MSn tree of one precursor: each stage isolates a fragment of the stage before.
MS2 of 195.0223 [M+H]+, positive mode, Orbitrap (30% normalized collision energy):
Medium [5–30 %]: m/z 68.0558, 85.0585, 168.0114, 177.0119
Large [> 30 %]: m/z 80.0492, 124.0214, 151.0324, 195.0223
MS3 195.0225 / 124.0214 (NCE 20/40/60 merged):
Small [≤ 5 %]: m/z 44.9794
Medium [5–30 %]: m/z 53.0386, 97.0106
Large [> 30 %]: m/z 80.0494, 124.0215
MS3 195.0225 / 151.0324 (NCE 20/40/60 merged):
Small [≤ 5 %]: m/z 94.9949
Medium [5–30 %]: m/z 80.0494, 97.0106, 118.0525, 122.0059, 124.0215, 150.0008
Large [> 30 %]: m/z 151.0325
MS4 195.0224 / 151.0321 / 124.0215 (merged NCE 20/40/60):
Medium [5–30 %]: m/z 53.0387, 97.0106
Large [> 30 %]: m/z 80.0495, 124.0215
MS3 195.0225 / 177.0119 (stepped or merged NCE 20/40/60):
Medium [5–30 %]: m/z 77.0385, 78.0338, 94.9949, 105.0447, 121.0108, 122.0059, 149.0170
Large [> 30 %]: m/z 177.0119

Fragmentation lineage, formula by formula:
C8H7N2O2S+, minus CO2 gives C7H7N2S+, minus CHN gives C6H6NS+
C8H7N2O2S+, minus H2O gives C8H5N2OS+
FORMULA	C8H6N2O2S
SMILES	O=C(O)c1ccc(-c2cn[nH]c2)s1
